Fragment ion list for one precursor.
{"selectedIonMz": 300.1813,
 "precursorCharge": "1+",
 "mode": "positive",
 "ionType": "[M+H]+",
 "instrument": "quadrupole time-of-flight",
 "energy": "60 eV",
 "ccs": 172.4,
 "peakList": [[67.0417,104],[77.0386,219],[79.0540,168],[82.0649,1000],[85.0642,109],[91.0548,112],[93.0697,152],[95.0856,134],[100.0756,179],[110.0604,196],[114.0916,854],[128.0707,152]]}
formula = C15H25NO5
smiles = COCC1(C(=O)O)CCCN1C(=O)CCC1CCOCC1
